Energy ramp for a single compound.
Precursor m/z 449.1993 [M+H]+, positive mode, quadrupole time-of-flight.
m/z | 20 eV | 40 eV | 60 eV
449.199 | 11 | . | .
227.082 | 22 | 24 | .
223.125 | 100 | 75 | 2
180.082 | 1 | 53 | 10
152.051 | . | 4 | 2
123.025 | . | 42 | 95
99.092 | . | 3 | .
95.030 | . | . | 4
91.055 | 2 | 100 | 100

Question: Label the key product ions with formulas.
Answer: 227.082 C13H11N2O2+, 223.125 C12H16FN2O+, 180.082 C10H11FNO+, 123.025 C7H4FO+
Question: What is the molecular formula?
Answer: C25H25FN4O3
Question: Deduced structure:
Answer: O=C(Nc1cccn(Cc2ccccc2)c1=O)N1CCCN(C(=O)c2ccccc2F)CC1
